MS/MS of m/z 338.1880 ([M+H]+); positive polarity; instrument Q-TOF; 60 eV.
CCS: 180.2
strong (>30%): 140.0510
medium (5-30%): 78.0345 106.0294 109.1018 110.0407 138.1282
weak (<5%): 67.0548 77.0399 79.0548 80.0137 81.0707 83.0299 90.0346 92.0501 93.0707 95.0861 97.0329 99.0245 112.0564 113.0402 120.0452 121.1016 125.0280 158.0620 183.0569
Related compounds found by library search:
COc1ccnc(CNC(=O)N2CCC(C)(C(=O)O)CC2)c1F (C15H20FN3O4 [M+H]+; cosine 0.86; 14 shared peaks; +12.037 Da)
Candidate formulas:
C17H24FN3O3 (+1.6 ppm), C16H29ClFNO3 (-3.8 ppm), C20H23N3O2 (+5.0 ppm), C15H24ClN7 (+7.6 ppm); 30 CHNOPSFCl formulas within 10 ppm
Which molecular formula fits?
C17H24FN3O3
Predicted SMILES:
COc1ccnc(CNC(=O)N2CCC3(O)CCCCC3C2)c1F
